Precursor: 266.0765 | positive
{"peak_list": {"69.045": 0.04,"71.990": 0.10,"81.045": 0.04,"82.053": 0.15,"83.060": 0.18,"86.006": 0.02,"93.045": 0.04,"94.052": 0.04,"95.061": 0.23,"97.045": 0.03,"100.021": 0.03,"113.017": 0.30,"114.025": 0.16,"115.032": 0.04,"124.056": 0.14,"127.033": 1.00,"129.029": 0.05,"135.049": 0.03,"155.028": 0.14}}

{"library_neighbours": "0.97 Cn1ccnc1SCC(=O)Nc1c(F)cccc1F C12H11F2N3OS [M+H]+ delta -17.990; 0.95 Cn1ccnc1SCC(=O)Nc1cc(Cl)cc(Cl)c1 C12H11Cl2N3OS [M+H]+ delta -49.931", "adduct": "[M+H]+", "formula": "C12H12FN3OS", "fragments": "155.028 C6H7N2OS+, 127.033 C5H7N2S+, 124.056 C7H7FN+, 114.025 C4H6N2S+, 113.017 C4H5N2S+, 83.060 C4H7N2+, 82.053 C4H6N2+, 71.990 C2H2NS+", "smiles": "Cn1ccnc1SCC(=O)Nc1cccc(F)c1", "instrument": "Bruker timsTOF Pro 2", "collision_energy": "40 eV", "ccs": "159.0"}
